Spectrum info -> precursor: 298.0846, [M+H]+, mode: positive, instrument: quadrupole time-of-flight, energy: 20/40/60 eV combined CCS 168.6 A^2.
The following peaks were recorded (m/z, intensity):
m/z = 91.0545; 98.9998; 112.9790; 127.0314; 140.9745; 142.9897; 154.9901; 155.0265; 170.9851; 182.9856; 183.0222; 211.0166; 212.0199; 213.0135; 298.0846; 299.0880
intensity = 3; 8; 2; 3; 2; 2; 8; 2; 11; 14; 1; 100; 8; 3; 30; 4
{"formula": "C14H16ClNO4", "smiles": "O=C(c1cc(Cl)c2c(c1)OCCCO2)N1CCC1CO"}
